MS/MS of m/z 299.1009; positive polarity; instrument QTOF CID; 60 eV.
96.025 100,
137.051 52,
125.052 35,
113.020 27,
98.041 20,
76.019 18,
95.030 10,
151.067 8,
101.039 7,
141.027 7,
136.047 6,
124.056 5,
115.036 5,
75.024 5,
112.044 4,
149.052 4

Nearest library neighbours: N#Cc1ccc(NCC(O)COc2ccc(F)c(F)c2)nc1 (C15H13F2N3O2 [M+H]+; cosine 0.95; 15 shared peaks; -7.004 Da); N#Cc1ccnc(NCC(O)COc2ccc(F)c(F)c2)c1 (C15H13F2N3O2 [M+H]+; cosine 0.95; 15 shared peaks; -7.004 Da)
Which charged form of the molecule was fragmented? [M+H]+
Formula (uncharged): C14H13F3N2O2
Major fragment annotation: 137.051 C7H6FN2+; 124.056 C7H7FN+
What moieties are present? alcohol; benzene ring; pyridine; aryl fluoride
Proposed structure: OC(CNc1ccc(F)cn1)COc1ccc(F)c(F)c1
